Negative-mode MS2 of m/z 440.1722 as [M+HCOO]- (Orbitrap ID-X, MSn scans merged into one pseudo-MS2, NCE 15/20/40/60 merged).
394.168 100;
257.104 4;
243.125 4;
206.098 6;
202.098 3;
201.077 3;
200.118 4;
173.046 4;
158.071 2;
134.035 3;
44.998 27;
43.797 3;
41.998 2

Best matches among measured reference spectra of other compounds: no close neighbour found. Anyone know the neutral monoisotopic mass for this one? 395.1758. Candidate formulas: C16H31ClN3O4P (-0.2 ppm), C16H22F5N5O (-1.1 ppm), C21H22FN5O2 (-4.4 ppm), C15H30ClN5O3S (-4.5 ppm); 40 CHNOPSFCl formulas within 5 ppm. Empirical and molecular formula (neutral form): C21H22FN5O2. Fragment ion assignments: 243.125 C13H15N4O-; 200.118 C12H14N3-; 173.046 C8H5N4O-. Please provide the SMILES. n1c(C)noc1-c1ccc(N2CCCC(C(=O)NCc3ccc(F)cc3)C2)nc1.
